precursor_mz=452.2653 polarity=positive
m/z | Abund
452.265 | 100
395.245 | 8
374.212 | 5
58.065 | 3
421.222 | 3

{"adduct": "[M+H]+", "formula": "C25H33N5O3", "rdbe": "12", "smiles": "CNC(=O)N1N=C(c2ccc(N3CCN(C)CC3)cc2)c2cc(OC)c(OC)cc2CC1C", "name": "(rac)-BAY1238097", "instrument": "Orbitrap ID-X", "collision_energy": "NCE 20"}
